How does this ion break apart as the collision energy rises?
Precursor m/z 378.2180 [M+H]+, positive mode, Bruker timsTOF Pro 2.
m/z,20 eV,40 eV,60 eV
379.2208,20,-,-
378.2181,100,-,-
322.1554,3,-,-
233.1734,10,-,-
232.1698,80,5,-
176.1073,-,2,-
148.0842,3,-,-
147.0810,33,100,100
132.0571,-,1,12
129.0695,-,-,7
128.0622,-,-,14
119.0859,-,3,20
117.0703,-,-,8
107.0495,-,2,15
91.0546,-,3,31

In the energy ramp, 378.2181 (C23H28N3O2+) starts as the base peak and 147.0810 (C10H11O+) ends as it.
- Main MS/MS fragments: 232.1698 C15H22NO+; 147.0810 C10H11O+; 128.0622 C10H8+; 119.0859 C9H11+; 107.0495 C7H7O+; 91.0546 C7H7+
- Molecular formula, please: C23H27N3O2
- Resolved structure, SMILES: CCC(C)N(CCc1ccc2c(c1)CCO2)Cc1nc2ccccc2c(=O)[nH]1
